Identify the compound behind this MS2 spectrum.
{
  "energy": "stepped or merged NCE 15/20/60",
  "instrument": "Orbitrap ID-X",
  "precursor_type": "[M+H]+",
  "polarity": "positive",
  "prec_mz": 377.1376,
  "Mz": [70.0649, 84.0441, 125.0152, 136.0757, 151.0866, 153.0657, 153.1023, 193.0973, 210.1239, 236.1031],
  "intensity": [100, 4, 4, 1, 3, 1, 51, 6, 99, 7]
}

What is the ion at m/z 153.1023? C8H13N2O+
Which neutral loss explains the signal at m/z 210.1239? C8H6ClNO
Substructure-indicative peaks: 125.0152 = chlorobenzyl; 70.0649 = pyrrolinium (proline/pyrrolidine immonium)
What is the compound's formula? C18H21ClN4O3
What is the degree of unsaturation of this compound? 10
What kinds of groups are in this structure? amide, urea, benzene ring, pyrrolidine, aryl chloride
Proposed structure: Cc1cc(C2CCCN2C(=O)CNC(=O)NCc2ccc(Cl)cc2)no1
